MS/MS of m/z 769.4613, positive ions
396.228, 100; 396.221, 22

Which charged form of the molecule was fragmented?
[2M+Na]+
Enter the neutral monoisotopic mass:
373.2365
Give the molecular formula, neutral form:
C21H31N3O3
What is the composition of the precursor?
C42H62N6NaO6+
How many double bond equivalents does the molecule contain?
8
MS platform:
Bruker timsTOF Pro 2
Energy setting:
20 eV
Collision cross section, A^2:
272.3
